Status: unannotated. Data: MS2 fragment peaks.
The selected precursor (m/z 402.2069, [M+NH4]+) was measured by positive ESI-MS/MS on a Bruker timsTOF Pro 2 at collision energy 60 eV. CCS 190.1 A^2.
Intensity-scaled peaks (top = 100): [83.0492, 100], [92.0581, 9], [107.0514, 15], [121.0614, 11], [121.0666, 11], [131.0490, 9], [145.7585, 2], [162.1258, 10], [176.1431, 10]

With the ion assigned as [M+NH4]+, the free molecule has mass 402.2069 - 18.0338 = 384.1731.
Formula: C18H28N2O5S, +3.1 ppm, RDBE 6 (one of 90 candidates at 10 ppm).
Major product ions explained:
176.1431 C12H18N+, loss of C6H14N2O5S
162.1258 C11H16N+, loss of C7H16N2O5S
131.0490 C9H7O+, loss of C9H25N3O4S
83.0492 C5H7O+, loss of C13H25N3O4S
Observed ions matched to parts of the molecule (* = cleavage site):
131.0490 *C(=O)CCc1ccc(*)cc1
83.0492 *CC1(*)CCOC1
Annotation: CCN(CC)S(=O)(=O)c1ccc(CCC(=O)NCC2(O)CCOC2)cc1, C18H28N2O5S
